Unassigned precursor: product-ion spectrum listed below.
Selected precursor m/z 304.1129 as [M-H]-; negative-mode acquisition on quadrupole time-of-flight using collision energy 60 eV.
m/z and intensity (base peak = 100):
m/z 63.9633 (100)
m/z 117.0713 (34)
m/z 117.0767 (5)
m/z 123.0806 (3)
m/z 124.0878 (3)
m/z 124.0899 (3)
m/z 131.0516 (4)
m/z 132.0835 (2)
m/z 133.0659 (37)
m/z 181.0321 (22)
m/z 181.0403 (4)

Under [M-H]-, neutral M equals 304.1129 + 1.0073 = 305.1202 Da.
A 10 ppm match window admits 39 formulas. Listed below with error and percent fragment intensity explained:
C15H19N3O2S +1.2 ppm, 98%
C12H20FN3O3S -2.5 ppm, 96%
C13H24NO3PS -4.2 ppm, 98%
Candidate C15H19N3O2S preferred (+1.2 ppm, RDBE 8); candidates such as C13H24NO3PS achieve the same coverage only with more heteroatom kinds.
Fragment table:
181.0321 C9H9O2S-, loss of C6H9N3
117.0713 C9H9-, loss of C6H9N3O2S
63.9633 O2S-, loss of C15H18N3
Candidate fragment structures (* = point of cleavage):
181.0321 *S(=O)(=O)c1ccc2c(c1)CCC2
117.0713 *c1ccc2c(c1)CCC2
The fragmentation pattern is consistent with CCCc1cc(NS(=O)(=O)c2ccc3c(c2)CCC3)n[nH]1, formula C15H19N3O2S.
